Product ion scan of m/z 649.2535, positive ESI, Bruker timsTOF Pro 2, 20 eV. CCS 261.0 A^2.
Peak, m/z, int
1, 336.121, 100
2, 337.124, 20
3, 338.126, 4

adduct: [2M+Na]+
neutral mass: 313.1314
formula: C18H19NO4
precursor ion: C36H38N2NaO8+
rdbe: 10
